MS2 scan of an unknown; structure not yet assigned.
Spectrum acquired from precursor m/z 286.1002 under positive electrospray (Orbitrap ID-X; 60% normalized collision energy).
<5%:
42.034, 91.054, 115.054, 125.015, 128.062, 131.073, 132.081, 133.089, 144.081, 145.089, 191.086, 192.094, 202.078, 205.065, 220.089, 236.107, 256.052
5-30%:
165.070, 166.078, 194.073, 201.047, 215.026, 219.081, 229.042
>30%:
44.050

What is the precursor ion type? [M+H]+
Formula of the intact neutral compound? C17H16ClNO
Predicted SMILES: O1c2ccccc2C2CN(C)CC2c2cc(Cl)ccc21
Best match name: Asenapine
